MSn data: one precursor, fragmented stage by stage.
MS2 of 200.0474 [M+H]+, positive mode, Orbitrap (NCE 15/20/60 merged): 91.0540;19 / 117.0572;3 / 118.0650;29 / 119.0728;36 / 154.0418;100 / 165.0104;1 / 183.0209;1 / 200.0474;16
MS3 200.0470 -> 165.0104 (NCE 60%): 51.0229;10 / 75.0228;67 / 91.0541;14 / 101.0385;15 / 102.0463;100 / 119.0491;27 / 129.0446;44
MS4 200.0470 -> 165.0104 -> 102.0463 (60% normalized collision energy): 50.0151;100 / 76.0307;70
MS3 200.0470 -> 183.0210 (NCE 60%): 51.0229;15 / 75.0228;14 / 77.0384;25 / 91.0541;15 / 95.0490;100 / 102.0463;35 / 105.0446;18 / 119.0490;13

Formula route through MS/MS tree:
C9H11ClNO2+ -(H5NO)-> C9H6ClO+ -(CClO)-> C8H6+
C9H11ClNO2+ -(H3N)-> C9H8ClO2+
Q: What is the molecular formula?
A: C9H10ClNO2
Q: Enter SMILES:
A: NC(Cc1ccccc1Cl)C(=O)O
